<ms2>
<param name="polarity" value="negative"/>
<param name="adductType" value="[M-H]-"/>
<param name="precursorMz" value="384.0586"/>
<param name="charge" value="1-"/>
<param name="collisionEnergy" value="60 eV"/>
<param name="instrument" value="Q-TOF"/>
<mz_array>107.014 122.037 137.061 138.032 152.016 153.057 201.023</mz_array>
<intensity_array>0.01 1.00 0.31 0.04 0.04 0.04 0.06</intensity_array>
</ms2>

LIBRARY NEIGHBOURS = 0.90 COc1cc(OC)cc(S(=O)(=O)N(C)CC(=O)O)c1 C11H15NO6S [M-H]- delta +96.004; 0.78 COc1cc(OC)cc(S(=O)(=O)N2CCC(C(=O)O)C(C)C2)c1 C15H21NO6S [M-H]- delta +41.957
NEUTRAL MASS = 385.0654
FORMULA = C16H19NO6S2
FRAGMENTS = 201.023 C8H9O4S-; 152.016 C7H6NOS-; 137.061 C8H9O2-; 122.037 C7H6O2-
SMILES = S(=O)(=O)(Nc1sc(C)c(C)c1C(=O)OC)c1cc(OC)cc(OC)c1
